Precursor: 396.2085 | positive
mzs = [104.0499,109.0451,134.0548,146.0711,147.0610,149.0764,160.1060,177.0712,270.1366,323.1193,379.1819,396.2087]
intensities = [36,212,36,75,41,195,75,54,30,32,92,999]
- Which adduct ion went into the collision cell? [M+H]+
- Formulas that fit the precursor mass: C23H26FN3O2 (+0.8 ppm), C17H32Cl2FN5 (-1.7 ppm), C19H22FN9 (+7.6 ppm); 66 CHNOPSFCl formulas within 10 ppm
- What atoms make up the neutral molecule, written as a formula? C23H26FN3O2
- Peak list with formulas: 379.1819 C23H24FN2O2+; 177.0712 C11H10FO+; 149.0764 C10H10F+; 146.0711 C8H8N3+; 109.0451 C7H6F+
- Motif-indicating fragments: 109.0451 = fluorobenzyl
- SMILES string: NC(=O)c1cc(N2CCCCC2)ccc1NC(=O)C1(Cc2ccccc2F)CC1
- MS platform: Bruker timsTOF Pro 2
- Collision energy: 20/40/60 eV combined
- Collision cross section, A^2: 204.9
